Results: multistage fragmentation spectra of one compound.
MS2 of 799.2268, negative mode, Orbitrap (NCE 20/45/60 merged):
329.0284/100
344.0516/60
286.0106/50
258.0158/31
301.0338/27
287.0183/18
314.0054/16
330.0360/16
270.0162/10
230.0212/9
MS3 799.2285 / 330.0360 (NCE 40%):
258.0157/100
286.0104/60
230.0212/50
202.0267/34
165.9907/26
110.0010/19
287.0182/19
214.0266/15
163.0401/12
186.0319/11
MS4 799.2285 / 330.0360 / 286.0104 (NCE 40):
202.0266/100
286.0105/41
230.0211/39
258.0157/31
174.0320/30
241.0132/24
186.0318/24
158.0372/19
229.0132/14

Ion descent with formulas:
C35H43O21-, minus C19H33O13 gives C16H10O8-, minus C2H4O gives C14H6O7-
{"adduct": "[M-H]-", "formula": "C35H44O21", "class": "Flavonoids / Flavonoid glycosides", "smiles": "COc1cc(-c2oc3cc(O)c(OC)c(O)c3c(=O)c2OC2OC(COC3OC(C)C(O)C(O)C3O)C(O)C(O)C2OC2OC(C)C(O)C(O)C2O)ccc1O"}
